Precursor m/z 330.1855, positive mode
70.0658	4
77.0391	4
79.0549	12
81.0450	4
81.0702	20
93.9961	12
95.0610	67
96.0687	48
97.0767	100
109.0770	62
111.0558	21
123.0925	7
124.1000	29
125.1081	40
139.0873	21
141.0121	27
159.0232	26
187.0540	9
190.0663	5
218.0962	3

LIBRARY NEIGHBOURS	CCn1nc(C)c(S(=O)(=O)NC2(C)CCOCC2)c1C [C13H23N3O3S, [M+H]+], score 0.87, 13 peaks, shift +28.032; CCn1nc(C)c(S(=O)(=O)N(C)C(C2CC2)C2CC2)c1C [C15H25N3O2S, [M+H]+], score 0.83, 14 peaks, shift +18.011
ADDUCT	[M+H]+
CANDIDATE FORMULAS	C10H22F3N7O2 (-1.5 ppm), C15H27N3O3S (+2.8 ppm), C18H23F4N (+4.7 ppm); 31 CHNOPSFCl formulas within 10 ppm
FORMULA	C15H27N3O3S
FRAGMENTS	141.0121 C5H5N2OS+, 125.1081 C7H13N2+, 124.1000 C7H12N2+, 109.0770 C6H9N2+, 97.0767 C5H9N2+, 96.0687 C5H8N2+, 95.0610 C5H7N2+, 81.0702 C6H9+
GROUPS	methoxy; sulfonamide; pyrazole
SMILES	CCn1nc(C)c(S(=O)(=O)N(C)C2CCC(OC)CC2)c1C
NAME	1-ethyl-N-(4-methoxycyclohexyl)-N,3,5-trimethyl-1H-pyrazole-4-sulfonamide
INSTRUMENT	Bruker timsTOF Pro 2
COLLISION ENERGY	60 eV
CCS	180.4
